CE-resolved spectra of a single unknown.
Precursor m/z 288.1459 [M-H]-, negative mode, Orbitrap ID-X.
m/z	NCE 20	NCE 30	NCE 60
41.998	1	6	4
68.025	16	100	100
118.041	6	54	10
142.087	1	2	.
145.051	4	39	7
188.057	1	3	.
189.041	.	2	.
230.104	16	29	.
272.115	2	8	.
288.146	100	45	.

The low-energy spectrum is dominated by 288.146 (C14H18N5O2-), the high-energy spectrum by 68.025 (C2H2N3-).
Which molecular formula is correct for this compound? C14H19N5O2
Predicted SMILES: C(C)(C)(NC(=O)c1ccc(-n2cncn2)nc1)C(C)(C)O
